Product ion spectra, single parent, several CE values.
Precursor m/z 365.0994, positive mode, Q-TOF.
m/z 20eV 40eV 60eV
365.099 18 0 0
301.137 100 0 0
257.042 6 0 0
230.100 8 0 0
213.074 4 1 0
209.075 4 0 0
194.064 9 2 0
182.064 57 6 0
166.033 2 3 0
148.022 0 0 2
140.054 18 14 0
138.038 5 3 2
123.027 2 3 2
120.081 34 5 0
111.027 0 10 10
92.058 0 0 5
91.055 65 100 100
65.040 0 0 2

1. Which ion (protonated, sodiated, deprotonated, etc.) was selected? [M+H]+
2. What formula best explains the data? C17H20N2O3S2
3. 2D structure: c1ccc(CS(=O)(=O)NCCC(=O)N2CCc3sccc3C2)cc1
